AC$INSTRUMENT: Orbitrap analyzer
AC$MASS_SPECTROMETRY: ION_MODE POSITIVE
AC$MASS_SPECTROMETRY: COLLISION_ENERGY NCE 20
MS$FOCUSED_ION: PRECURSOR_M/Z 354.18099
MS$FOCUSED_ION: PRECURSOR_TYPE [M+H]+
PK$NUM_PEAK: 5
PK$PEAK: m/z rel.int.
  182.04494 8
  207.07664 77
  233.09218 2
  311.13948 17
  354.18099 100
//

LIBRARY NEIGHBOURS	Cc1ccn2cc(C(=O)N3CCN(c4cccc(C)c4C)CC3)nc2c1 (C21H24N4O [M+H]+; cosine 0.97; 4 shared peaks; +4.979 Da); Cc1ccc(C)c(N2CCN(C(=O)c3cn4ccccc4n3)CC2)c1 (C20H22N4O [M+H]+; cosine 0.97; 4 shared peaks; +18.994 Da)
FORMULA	C20H23N3O3
RDBE	11
SMILES	O=C(c1ccc2c(n1)OCCO2)N1CCN(CCc2ccccc2)CC1
